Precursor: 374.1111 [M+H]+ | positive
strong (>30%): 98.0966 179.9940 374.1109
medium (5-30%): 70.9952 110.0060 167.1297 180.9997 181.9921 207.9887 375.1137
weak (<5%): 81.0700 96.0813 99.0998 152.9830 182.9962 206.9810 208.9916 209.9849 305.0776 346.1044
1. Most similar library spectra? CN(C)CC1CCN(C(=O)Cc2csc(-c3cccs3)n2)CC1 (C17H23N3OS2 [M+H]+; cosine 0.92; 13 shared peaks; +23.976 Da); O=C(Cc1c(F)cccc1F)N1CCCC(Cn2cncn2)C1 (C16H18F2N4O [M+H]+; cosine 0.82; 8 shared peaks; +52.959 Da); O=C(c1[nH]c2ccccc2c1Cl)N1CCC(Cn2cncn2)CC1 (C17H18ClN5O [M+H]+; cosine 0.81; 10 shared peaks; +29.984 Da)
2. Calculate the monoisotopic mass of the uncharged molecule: 373.1031
3. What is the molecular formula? C17H19N5OS2
4. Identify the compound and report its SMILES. O=C(Cc1csc(-c2cccs2)n1)N1CCC(Cn2ccnn2)CC1
5. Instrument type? Bruker timsTOF Pro 2
6. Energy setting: 20/40/60 eV combined
7. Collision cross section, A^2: 178.2
